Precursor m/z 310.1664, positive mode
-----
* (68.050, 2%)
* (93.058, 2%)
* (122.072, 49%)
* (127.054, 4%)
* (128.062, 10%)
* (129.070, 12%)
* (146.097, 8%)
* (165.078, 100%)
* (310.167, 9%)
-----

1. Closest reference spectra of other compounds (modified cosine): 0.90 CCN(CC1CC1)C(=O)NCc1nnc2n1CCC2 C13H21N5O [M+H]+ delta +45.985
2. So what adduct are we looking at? [M+H]+
3. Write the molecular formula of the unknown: C17H19N5O
4. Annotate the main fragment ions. 165.078 C7H9N4O+; 129.070 C10H9+; 122.072 C6H8N3+
5. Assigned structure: C(=O)(NCc1nnc2n1CCC2)N1CC=C(c2ccccc2)C1
6. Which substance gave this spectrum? 3-phenyl-N-({5H,6H,7H-pyrrolo[2,1-c][1,2,4]triazol-3-yl}methyl)-2,5-dihydro-1H-pyrrole-1-carboxamide
7. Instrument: Bruker timsTOF Pro 2
8. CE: stepped 20/40/60 eV
9. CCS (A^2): 181.9
